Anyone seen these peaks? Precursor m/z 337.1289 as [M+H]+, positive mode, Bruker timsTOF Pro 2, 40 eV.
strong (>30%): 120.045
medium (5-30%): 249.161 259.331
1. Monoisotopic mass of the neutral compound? 336.1222
2. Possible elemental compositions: C18H24O2S2 (-0.4 ppm), C18H16N4O3 (-1.8 ppm), C15H26Cl2N2S (+6.7 ppm); 68 CHNOPSFCl formulas within 10 ppm
3. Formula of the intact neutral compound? C18H16N4O3
4. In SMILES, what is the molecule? Cc1noc2ncc(NC(=O)c3ccc(NC(=O)C4CC4)cc3)cc12
5. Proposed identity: 4-cyclopropaneamido-N-{3-methyl-[1,2]oxazolo[5,4-b]pyridin-5-yl}benzamide
